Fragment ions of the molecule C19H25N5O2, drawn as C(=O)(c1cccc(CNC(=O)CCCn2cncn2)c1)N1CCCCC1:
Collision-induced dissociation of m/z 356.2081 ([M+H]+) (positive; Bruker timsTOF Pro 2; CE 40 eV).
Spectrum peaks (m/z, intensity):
m/z 119.0497/100; 202.1233/22; 271.1198/15; 202.0869/8; 91.0550/7; 287.1762/7; 138.0669/5
CCS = 181.9
